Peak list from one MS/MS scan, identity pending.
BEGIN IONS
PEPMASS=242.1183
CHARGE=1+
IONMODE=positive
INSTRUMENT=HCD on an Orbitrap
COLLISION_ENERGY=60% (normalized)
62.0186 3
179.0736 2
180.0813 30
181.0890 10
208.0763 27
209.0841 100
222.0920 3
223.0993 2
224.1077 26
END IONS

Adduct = [M+H]+
Neutral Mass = 241.1103
Precursor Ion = C15H16NO2+
Fragments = 224.1077 C15H14NO+, 209.0841 C14H11NO+, 208.0763 C14H10NO+, 181.0890 C13H11N+, 180.0813 C13H10N+
Neutral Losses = H2O (water) to 224.1077
Formula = C15H15NO2
Rdbe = 9
Smiles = Cc1cccc(Nc2ccccc2C(=O)O)c1C
Name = mefenamic acid
